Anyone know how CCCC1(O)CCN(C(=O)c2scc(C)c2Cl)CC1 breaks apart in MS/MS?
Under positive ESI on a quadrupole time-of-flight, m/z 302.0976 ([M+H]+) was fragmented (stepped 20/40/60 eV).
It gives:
x=87.000 y=3
x=109.102 y=4 (C8H13+)
x=130.972 y=5 (C5H4ClS+)
x=158.967 y=100 (C6H4ClOS+)
x=175.994 y=3 (C6H7ClNOS+)
x=187.994 y=8 (C7H7ClNOS+)
x=284.088 y=35 (C14H19ClNOS+)
